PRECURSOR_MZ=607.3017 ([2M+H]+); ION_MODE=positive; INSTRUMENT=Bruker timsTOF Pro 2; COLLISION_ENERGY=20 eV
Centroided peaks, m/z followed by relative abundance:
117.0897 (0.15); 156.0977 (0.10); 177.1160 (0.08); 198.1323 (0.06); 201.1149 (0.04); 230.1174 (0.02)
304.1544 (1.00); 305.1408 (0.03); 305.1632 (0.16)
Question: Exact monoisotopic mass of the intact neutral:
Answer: 303.1471
Question: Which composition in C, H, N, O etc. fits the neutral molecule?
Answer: C17H21NO4
Question: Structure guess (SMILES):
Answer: COc1cccc(C2CC2C(=O)N2CCC(C)(C(=O)O)C2)c1
Question: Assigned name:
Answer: 1-[2-(3-methoxyphenyl)cyclopropanecarbonyl]-3-methylpyrrolidine-3-carboxylic acid
